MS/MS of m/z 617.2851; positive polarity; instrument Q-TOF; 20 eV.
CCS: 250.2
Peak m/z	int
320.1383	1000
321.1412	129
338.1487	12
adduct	[2M+Na]+
formula	C17H19N3O2
